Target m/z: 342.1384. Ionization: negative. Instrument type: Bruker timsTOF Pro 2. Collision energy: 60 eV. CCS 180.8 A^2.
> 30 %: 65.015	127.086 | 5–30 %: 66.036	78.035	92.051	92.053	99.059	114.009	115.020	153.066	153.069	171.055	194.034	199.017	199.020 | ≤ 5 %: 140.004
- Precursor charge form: [M-H]-
- Uncharged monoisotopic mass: 343.1456
- Provide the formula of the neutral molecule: C14H19F2N5O3
- SMILES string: C(=O)(NCC(=O)N1CCCC1C(=O)NC)c1cc(C(F)F)n(C)n1
